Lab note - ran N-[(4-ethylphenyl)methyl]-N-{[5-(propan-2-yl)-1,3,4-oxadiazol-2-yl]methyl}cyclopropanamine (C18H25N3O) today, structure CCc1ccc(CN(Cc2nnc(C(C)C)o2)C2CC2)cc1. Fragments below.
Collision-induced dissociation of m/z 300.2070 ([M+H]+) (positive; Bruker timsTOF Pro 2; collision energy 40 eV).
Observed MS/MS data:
(91.0548,0.15) <C7H7+>|(104.0623,0.03) <C8H8+>|(117.0702,0.06) <C9H9+>|(119.0861,1.00) <C9H11+>
CCS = 175.5
